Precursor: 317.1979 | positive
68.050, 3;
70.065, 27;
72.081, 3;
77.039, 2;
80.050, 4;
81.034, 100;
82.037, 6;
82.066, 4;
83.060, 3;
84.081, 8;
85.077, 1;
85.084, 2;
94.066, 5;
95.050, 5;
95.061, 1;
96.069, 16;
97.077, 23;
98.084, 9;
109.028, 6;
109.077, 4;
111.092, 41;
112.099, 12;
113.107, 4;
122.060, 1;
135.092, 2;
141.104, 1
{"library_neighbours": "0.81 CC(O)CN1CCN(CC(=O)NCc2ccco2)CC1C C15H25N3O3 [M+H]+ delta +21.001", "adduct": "[M+H]+", "neutral_mass": "316.1899", "formula": "C17H24N4O2", "fragments": "111.092 C6H11N2+; 109.028 C6H5O2+; 98.084 C5H10N2+; 97.077 C5H9N2+; 96.069 C5H8N2+; 84.081 C5H10N+; 81.034 C5H5O+; 70.065 C4H8N+", "smiles": "Cc1cc(C)n(Cc2ccc(C(=O)N3CCN(C)CC3C)o2)n1", "instrument": "Bruker timsTOF Pro 2", "collision_energy": "60 eV", "ccs": "178.3"}
